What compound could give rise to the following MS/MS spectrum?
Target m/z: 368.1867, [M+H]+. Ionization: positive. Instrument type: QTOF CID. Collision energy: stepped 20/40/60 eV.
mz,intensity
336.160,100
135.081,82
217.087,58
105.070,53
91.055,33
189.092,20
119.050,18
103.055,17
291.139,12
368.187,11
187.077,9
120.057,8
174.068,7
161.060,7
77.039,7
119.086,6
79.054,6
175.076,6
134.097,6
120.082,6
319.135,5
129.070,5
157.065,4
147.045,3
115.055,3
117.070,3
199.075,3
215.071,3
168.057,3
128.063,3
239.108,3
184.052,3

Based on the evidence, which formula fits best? C22H25NO4. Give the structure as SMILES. COCc1ccc(CNC(=O)C2CC23CCOc2ccc(OC)cc23)cc1.
